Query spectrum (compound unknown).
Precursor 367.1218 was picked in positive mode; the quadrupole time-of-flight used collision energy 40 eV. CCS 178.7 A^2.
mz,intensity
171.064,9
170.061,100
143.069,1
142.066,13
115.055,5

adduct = [M+H]+
formula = C21H19ClN2O2
smiles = Cc1ccc2cccc(C(=O)N3CCOC(c4cccc(Cl)c4)C3)c2n1
